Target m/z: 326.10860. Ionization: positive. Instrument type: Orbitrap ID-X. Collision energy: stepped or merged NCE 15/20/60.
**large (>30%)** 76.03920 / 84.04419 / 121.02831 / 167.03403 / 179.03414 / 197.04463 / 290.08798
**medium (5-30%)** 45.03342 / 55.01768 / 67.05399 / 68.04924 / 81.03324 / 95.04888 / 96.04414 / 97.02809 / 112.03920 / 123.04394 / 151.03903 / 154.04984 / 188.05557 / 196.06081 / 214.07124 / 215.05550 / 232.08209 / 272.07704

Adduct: [M+H]+
Neutral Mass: 325.1009
Fragments: 290.08798 C11H16NO8+; 197.04463 C9H9O5+; 167.03403 C8H7O4+
Formula: C11H19NO10
Rdbe: 3
Np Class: Carbohydrates; Aminosugars and aminoglycosides; Aminosugars
Name: 3,5-Dideoxy-5-((Hydroxyacetyl)amino)-D-glycero-D-galacto-2-nonulosonic Acid
Smiles: O=C(CO)NC1C(O)CC(O)(C(=O)O)OC1C(O)C(O)CO
Reported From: Homo sapiens
